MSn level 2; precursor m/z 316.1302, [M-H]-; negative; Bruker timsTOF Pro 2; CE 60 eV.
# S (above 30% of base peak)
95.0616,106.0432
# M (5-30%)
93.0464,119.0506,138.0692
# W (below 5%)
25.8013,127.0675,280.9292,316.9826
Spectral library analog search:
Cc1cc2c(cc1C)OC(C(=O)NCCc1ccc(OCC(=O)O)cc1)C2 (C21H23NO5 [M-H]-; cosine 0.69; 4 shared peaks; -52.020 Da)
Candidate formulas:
C16H19N3O4 (-0.3 ppm), C12H23F3NO3P (+2.2 ppm), C11H20ClN7O2 (+2.4 ppm), C9H16FN9O3 (+4.6 ppm); 40 CHNOPSFCl formulas within 10 ppm
Predicted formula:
C16H19N3O4
Formula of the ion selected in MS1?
C16H18N3O4-
Formula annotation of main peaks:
138.0692 C6H8N3O-; 119.0506 C8H7O-; 95.0616 C5H7N2-; 93.0464 C5H5N2-
Suggested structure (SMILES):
N(CCc1ccc(C(=O)O)cc1OC)C(=O)c1cc(C)n(C)n1
Identity:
4-{2-[(1,5-dimethyl-1H-pyrazol-3-yl)formamido]ethyl}-3-methoxybenzoic acid
